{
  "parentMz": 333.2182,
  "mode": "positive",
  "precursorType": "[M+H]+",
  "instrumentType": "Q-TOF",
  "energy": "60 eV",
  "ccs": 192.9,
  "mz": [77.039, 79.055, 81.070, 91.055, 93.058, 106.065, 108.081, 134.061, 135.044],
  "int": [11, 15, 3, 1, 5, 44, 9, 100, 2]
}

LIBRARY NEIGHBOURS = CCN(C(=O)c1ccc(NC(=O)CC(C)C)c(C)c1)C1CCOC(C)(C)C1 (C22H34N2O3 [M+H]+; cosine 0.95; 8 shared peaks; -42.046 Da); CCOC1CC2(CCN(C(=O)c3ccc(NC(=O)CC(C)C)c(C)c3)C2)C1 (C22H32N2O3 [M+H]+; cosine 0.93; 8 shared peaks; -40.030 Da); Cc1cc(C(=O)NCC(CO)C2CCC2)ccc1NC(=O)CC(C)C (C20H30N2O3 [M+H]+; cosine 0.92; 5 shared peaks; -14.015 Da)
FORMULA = C19H28N2O3
DIAGNOSTIC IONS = 77.039 = phenyl
SMILES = Cc1cc(C(=O)NCCC2(O)CCC2)ccc1NC(=O)CC(C)C
